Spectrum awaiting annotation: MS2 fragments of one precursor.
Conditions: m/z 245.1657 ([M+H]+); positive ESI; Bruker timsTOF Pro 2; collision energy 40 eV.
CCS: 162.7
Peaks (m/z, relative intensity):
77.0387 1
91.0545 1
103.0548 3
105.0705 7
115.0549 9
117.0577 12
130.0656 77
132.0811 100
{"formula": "C15H20N2O", "smiles": "O=C(NCCC1CC1)C1Cc2ccccc2CN1", "name": "N-(2-cyclopropylethyl)-1,2,3,4-tetrahydroisoquinoline-3-carboxamide"}
